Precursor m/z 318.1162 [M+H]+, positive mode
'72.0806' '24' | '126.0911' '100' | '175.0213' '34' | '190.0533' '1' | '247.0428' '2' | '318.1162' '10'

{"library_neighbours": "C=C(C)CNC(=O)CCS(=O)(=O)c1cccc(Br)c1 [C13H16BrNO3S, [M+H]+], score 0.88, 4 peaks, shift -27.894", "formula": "C17H19NO3S", "groups": "amide; sulfone; benzene ring; pyrrolidine", "smiles": "O=S(=O)(CCC(=O)N1CCCC1)c1ccc2ccccc2c1", "instrument": "Orbitrap ID-X", "collision_energy": "NCE 30%"}
